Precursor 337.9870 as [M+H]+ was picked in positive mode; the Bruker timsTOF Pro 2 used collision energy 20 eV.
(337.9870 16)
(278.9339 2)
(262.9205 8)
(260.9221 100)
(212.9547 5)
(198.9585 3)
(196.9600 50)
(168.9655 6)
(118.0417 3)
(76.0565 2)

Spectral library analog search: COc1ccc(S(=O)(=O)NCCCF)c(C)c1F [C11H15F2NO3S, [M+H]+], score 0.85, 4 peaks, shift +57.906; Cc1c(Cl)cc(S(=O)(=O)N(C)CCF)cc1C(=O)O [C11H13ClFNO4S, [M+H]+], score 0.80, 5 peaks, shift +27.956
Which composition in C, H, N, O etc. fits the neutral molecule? C11H13BrFNO3S
Which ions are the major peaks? 260.9221 C8H6BrO3S+, 196.9600 C8H6BrO+
What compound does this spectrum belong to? 5-bromo-N-(3-fluoropropyl)-2,3-dihydro-1-benzofuran-7-sulfonamide
Top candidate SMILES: O=S(=O)(NCCCF)c1cc(Br)cc2c1OCC2
